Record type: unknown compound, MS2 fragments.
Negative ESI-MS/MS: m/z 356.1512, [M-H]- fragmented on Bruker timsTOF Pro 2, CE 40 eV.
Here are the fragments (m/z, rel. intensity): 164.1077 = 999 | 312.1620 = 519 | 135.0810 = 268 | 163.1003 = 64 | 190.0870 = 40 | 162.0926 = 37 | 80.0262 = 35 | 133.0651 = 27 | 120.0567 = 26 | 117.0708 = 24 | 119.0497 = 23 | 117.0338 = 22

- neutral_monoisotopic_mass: 357.1576
- Parent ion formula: C20H22NO5-
- Annotated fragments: 312.1620 C19H22NO3-; 190.0870 C11H12NO2-; 164.1077 C10H14NO-; 163.1003 C10H13NO-; 162.0926 C10H12NO-; 135.0810 C9H11O-; 80.0262 C5H4O-
- What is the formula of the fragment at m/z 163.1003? C10H13NO-
- Neutral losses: CO2 (carbon dioxide) to 312.1620
- Which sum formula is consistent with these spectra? C20H23NO5
- How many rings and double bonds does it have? 10
- Annotated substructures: carboxylic acid, amide, methoxy, benzene ring, piperidine, furan
- 2D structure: COC(C(=O)N1CCC(Cc2occc2C(=O)O)CC1)c1ccccc1
